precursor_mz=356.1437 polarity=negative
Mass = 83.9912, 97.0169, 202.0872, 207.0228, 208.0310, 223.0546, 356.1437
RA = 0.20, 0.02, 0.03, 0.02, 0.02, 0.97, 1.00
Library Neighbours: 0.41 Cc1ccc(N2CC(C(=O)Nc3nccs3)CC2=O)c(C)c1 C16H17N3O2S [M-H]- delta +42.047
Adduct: [M-H]-
Candidate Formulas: C19H23N3O2S (-0.3 ppm), C9H21F2N9O2S (+0.8 ppm), C9H24FN9OS2 (-5.5 ppm), C11H19F4N7O2 (-7.4 ppm); 65 CHNOPSFCl formulas within 10 ppm
Formula: C19H23N3O2S
Groups: amide; lactam; benzene ring; thiazole
Smiles: Cc1cccc(N2CC(C(=O)NC(C)(C)c3nccs3)CC2=O)c1C
Name: 1-(2,3-dimethylphenyl)-5-oxo-N-[2-(1,3-thiazol-2-yl)propan-2-yl]pyrrolidine-3-carboxamide
Instrument: Bruker timsTOF Pro 2
Collision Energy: stepped 20/40/60 eV
Ccs: 191.6
